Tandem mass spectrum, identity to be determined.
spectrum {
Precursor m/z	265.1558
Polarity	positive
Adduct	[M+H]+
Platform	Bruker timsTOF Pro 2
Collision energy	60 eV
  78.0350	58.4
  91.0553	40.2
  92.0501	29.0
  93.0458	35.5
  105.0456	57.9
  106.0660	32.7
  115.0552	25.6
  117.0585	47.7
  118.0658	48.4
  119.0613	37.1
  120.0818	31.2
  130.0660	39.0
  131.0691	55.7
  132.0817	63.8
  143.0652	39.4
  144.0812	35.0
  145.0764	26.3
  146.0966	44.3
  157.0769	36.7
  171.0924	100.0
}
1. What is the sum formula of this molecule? C14H20N2O3
2. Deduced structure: COC1(C)CCCN(c2cccc(C(=O)O)n2)CC1
